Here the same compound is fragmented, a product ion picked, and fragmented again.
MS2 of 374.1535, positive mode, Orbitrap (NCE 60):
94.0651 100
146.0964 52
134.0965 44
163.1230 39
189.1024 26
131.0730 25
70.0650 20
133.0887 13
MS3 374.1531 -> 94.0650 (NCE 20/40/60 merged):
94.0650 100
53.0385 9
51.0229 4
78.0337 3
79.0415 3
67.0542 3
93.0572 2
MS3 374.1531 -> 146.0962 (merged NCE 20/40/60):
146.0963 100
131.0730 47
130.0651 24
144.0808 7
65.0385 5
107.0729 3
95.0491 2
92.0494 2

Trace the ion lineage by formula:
C19H24N3O3S+ -(C13H16N2O3S)-> C6H8N+
C19H24N3O3S+ -(C9H12N2O3S)-> C10H12N+
{"adduct": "[M+H]+", "formula": "C19H23N3O3S", "smiles": "c1cc(S(C)(=O)=O)ccc1CNC(=O)N1CCCC1c1cccc(C)n1"}
